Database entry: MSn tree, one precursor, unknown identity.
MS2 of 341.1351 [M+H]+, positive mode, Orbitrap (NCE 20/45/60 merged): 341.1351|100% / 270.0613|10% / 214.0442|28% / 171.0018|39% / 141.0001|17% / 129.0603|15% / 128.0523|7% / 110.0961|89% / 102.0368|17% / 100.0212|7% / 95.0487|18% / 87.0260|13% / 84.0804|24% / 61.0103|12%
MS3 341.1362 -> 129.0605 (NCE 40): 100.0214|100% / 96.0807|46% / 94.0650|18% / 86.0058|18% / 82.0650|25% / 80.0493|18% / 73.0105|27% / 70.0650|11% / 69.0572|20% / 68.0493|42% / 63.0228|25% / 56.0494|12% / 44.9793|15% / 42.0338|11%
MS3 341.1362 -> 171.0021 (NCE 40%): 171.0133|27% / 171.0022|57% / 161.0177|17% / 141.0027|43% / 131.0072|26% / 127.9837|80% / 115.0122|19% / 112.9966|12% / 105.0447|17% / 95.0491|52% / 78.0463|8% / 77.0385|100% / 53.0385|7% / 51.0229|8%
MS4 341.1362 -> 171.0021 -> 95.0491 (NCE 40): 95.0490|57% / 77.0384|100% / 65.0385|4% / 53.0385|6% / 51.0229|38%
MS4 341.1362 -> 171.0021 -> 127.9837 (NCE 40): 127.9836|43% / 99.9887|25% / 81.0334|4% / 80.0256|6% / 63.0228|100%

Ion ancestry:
C16H25N2O2S2+ -(C10H14NO2S)-> C6H11NS+
C16H25N2O2S2+ -(C7H22O2S)-> C9H3N2S+
Neutral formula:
C16H24N2O2S2
Best-matching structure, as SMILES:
O=S(=O)(c1ccccc1)N1CCCSCC1CN1CCCC1
